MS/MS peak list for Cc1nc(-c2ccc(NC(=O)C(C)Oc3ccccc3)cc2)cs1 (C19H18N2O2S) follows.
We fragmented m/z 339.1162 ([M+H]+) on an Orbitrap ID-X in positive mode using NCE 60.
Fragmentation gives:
ProductMz	121.064	143.073	163.045	175.045	176.053	189.048	190.056	202.068	203.076	217.043	217.079	230.051	245.074
int	36	51	39	34	96	21	475	135	63	27	165	63	1000
ion	C8H9O+	-	-	C10H9NS+	C10H10NS+	C10H9N2S+	C10H10N2S+	-	-	C11H9N2OS+	C12H13N2S+	C12H10N2OS+	C13H13N2OS+
